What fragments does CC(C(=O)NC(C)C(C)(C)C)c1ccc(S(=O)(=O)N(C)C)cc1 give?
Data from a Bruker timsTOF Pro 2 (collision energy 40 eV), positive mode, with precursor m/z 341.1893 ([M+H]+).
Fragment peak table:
(79.0541,29) = C6H7+
(85.1011,38) = C6H13+
(93.0701,40)
(103.0545,180) = C8H7+
(105.0700,142) = C8H9+
(108.0114,84) = C2H6NO2S+
(120.0809,240) = C8H10N+
(121.0649,57) = C8H9O+
(126.0219,22)
(130.0655,61) = C9H8N+
(131.0494,53) = C9H7O+
(133.0533,24)
(148.0759,999) = C9H10NO+
(176.0820,218)
(212.0378,163) = C9H10NO3S+
(257.0951,44) = C11H17N2O3S+
CCS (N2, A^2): 187.5
